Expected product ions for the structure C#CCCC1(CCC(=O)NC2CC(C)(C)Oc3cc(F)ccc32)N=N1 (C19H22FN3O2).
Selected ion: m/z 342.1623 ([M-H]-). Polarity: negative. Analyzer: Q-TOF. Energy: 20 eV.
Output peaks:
> 30 % | 138.036 [C7H5FNO-]; 163.074; 164.082 [C8H10N3O-]; 177.071; 258.093 [C15H13FNO2-]; 314.157 [C19H21FNO2-]; 342.163 [C19H21FN3O2-]
5–30 % | 93.071 [C7H9-]; 111.025 [C6H4FO-]; 121.077 [C7H9N2-]; 136.078; 192.082
